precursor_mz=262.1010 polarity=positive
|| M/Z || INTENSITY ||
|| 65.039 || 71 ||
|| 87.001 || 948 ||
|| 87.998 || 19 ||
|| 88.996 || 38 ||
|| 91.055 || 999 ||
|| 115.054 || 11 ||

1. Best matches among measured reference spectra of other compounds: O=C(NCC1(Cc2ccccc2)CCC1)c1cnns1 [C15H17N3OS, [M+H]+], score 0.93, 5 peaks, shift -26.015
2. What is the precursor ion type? [M+H]+
3. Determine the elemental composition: C13H15N3OS
4. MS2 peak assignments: 91.055 C7H7+, 87.001 C2H3N2S+
5. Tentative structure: CCCC(NC(=O)c1cnns1)c1ccccc1
6. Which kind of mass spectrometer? Bruker timsTOF Pro 2
7. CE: 60 eV
8. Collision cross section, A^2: 165.2
